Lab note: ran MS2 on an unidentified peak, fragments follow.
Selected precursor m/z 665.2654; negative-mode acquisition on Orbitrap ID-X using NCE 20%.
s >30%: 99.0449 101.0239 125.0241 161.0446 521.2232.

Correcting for [M-H]-, the parent compound comes out at 665.2654 + 1.0073 = 666.2727 Da.
Filtering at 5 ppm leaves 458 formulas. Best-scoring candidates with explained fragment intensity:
C32H36F2N8O6 +0.1 ppm, 100%
C42H38N2O6 -0.5 ppm, 100%
C29H46O17 -1.2 ppm, 100%
Coverage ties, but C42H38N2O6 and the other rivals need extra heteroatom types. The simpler C29H46O17 is right (-1.2 ppm; RDBE 7).
MS2 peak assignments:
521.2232 C23H37O13-, loss of C6H8O4
161.0446 C6H9O5-, loss of C23H36O12
125.0241 C6H5O3-, loss of C23H40O14
101.0239 C4H5O3-, loss of C25H40O14
99.0449 C5H7O2-, loss of C24H38O15
Substructure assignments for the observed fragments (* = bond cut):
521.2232 *OCC1OC(OC(C)(C=C)CCC=C(C)C(=O)OC)C(O)C(O)C1OC1OC(CO)C(O)C(O)C1O
161.0446 *OC(=O)CC(C)(O)CC(=O)O
101.0239 *C(C)(O)CC(=O)O
99.0449 *C=C(C)C(=O)OC
Chemical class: Saccharolipids
Formula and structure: C29H46O17; C=CC(C)(CCC=C(C)C(=O)OC)OC1OC(COC(=O)CC(C)(O)CC(=O)O)C(OC2OC(CO)C(O)C(O)C2O)C(O)C1O
Why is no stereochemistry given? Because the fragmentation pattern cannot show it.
